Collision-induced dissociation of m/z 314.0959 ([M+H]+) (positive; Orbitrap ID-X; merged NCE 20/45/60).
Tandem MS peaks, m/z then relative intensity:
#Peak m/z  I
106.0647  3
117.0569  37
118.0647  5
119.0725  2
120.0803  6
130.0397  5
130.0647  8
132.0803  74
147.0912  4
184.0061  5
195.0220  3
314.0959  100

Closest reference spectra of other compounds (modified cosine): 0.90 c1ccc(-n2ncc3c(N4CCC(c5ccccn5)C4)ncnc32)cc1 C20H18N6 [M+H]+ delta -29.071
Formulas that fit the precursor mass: C16H15N3O2S (+0.4 ppm), C8H17ClFN7OS (-0.5 ppm), C15H17ClFNO3 (+1.7 ppm), C13H13F2N3O4 (+3.9 ppm); 26 CHNOPSFCl formulas within 5 ppm
What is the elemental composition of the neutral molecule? C16H15N3O2S
The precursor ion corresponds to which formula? C16H16N3O2S+
Interpreted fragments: 132.0803 C9H10N+, 130.0647 C9H8N+, 120.0803 C8H10N+, 118.0647 C8H8N+, 117.0569 C8H7N+
DBE: 11
Any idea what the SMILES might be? O=S1(=O)N=C(N2CCC(c3ccccn3)C2)c2ccccc21
